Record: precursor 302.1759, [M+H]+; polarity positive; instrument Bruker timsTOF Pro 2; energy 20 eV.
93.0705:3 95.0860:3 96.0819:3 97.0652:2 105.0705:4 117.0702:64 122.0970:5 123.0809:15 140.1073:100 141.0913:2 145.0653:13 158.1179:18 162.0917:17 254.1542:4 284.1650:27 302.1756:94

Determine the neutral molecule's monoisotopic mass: 301.1678. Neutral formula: C18H23NO3. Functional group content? amide, alcohol, benzene ring. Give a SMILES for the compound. O=C(NC1CC(O)C12CCOCC2)C1Cc2ccccc2C1.
